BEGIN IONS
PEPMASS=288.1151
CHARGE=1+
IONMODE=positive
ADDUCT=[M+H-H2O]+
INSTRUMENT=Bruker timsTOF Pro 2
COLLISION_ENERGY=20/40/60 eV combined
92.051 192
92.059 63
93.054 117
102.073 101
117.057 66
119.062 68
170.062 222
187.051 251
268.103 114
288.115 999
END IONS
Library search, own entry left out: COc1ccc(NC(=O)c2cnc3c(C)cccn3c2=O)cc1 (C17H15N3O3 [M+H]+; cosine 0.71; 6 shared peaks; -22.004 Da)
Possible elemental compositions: C9H22Cl2FN5O (-0.5 ppm), C15H16FN3O3 (+2.7 ppm), C7H21ClFN7OS (-5.6 ppm), C10H22F3N3S2 (-7.7 ppm), C8H13F2N9O2 (+7.7 ppm); 41 CHNOPSFCl formulas within 10 ppm
What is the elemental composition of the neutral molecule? C15H16FN3O3
Major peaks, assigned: 187.051 C10H7N2O2+, 102.073 C5H9FN+
Functional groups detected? amide; alcohol; pyridine; pyrrolidine; pyrimidine
Output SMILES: Cc1ccn2c(=O)c(C(=O)N3CC(F)CC3CO)cnc2c1
What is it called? 3-[(2S,4S)-4-fluoro-2-(hydroxymethyl)pyrrolidine-1-carbonyl]-8-methyl-4H-pyrido[1,2-a]pyrimidin-4-one
